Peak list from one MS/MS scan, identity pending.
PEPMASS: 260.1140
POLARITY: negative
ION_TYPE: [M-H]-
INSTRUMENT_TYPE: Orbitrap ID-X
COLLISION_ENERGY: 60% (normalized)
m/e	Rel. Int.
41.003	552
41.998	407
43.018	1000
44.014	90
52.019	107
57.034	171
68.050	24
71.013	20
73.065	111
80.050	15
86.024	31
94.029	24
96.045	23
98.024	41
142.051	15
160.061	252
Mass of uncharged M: 261.1212. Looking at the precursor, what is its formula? C11H18NO6-. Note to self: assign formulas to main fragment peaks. 73.065 C4H9O-, 57.034 C3H5O-, 43.018 C2H3O-, 41.998 CNO-, 41.003 C2HO-. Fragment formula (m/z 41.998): CNO-. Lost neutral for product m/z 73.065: C7H9NO5. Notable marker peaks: 41.998 = cyanate. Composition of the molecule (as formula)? C11H19NO6. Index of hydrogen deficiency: 3. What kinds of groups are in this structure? carboxylic acid; alcohol; carbamate; morpholine. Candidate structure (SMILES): CC(C)(C)OC(=O)N1CC(CO)OC(C(=O)O)C1. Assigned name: (2R,6S)-4-(tert-butoxycarbonyl)-6-(hydroxymethyl)morpholine-2-carboxylic acid.
